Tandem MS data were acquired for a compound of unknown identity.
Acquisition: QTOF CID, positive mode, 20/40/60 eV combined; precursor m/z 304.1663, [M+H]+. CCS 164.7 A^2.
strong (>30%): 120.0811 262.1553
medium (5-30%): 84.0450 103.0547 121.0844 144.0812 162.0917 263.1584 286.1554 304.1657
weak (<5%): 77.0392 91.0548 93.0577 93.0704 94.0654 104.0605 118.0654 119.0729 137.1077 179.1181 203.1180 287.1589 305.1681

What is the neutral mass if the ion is [M+H]+? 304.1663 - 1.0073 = 303.1590 Da.
Q: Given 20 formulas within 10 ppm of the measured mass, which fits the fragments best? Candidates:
C16H21N3O3 +2.4 ppm, 93%
C10H22N7O2P +5.8 ppm, 91%
C9H18FN9O2 +7.5 ppm, 93%
Rather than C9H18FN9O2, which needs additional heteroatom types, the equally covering C16H21N3O3 is selected (+2.4 ppm, RDBE 8).
Annotated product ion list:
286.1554 C16H20N3O2+, loss of water (H2O)
262.1553 C14H20N3O2+, loss of ketene (C2H2O)
179.1181 C10H15N2O+, loss of C6H7NO2
162.0917 C10H12NO+, loss of C6H10N2O2
144.0812 C10H10N+, loss of C6H12N2O3
137.1077 C8H13N2+, loss of C8H9NO3
120.0811 C8H10N+, loss of C8H12N2O3
103.0547 C8H7+, loss of C8H15N3O3
84.0450 C4H6NO+, loss of C12H16N2O2
The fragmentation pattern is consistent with CC(=O)Nc1ccc(CCNC(=O)CC2CCC(=O)N2)cc1, formula C16H21N3O3.
